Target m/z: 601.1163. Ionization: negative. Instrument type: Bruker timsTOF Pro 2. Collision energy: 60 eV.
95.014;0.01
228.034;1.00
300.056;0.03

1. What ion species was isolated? [2M-H]-
2. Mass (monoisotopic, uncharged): 301.0620
3. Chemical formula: C12H15NO6S
4. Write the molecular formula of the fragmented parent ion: C24H29N2O12S2-
5. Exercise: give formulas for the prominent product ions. 228.034 C9H10NO4S-
6. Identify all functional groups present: carboxylic acid, sulfonamide, benzene ring
7. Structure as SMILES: O=C(O)CCNS(=O)(=O)c1ccc2c(c1)OCCCO2
8. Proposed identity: 3-(3,4-dihydro-2H-1,5-benzodioxepine-7-sulfonamido)propanoic acid
